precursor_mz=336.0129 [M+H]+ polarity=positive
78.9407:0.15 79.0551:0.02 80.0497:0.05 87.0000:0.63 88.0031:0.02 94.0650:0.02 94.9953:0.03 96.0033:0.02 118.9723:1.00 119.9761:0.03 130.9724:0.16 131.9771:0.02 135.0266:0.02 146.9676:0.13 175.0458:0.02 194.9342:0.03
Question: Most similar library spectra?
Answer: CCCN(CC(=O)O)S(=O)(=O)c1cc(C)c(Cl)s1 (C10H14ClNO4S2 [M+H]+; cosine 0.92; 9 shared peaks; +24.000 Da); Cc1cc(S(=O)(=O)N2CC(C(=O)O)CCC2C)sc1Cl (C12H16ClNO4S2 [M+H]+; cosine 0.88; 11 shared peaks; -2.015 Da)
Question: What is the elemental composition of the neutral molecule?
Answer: C12H14ClNO4S2
Question: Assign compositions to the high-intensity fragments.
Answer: 194.9342 C5H4ClO2S2+; 130.9724 C5H4ClS+; 118.9723 C4H4ClS+; 94.9953 C5H3S+; 80.0497 C5H6N+
Question: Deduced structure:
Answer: OC(=O)C1CC2CCC1N2S(=O)(=O)c1cc(C)c(Cl)s1
Question: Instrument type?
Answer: Bruker timsTOF Pro 2
Question: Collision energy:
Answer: 60 eV
Question: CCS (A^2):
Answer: 165.0
